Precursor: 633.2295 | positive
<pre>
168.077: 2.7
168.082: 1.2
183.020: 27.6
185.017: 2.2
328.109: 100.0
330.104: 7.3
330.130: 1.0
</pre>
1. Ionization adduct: [2M+Na]+
2. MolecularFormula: C15H19N3O2S
3. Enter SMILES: CC(Cc1nnc(SCC(=O)N(C)C)o1)c1ccccc1
4. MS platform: Bruker timsTOF Pro 2
5. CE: 40 eV
6. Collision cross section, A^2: 243.5
